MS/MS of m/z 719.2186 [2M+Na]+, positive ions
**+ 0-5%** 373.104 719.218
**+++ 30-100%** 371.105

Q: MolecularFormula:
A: C17H20N2O4S
Q: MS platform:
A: Bruker timsTOF Pro 2
Q: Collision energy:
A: 20 eV
Q: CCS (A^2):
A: 270.5
